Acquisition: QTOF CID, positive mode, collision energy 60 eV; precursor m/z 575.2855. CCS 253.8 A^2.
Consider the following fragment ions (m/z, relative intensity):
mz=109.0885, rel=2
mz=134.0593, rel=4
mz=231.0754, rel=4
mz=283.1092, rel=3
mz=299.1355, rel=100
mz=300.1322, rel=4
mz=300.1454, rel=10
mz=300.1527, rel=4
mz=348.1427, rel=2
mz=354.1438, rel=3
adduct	[2M+Na]+
formula	C15H20N2O3
fragments	231.0754 C12H11N2O3+, 134.0593 C8H8NO+
smiles	NC(=O)C(NC(=O)COC1CCCC1)c1ccccc1
name	2-[2-(cyclopentyloxy)acetamido]-2-phenylacetamide
